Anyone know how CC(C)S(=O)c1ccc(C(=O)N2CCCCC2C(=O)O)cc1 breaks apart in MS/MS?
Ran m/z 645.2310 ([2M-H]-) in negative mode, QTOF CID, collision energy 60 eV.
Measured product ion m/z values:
strong (>30%): 125.007 234.060 280.065
medium (5-30%): 128.071 151.994 167.053 190.070 202.089 207.070 208.079 218.066 236.075
weak (<5%): 109.011
CCS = 245.4
